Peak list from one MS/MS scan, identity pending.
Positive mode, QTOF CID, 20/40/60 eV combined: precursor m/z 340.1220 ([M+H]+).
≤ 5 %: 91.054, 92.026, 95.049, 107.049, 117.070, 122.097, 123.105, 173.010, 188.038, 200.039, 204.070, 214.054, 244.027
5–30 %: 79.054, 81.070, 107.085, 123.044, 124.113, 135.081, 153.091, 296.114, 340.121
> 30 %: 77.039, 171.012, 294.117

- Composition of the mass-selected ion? C16H22NO5S+
- Which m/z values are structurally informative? 77.039 = phenyl
- Formula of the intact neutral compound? C16H21NO5S
- Identify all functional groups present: carboxylic acid, methoxy, sulfonamide, benzene ring, pyrrolidine
- Which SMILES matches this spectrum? c1ccc(S(=O)(=O)N2C(C(=O)O)CC3CCCCC32)c(OC)c1
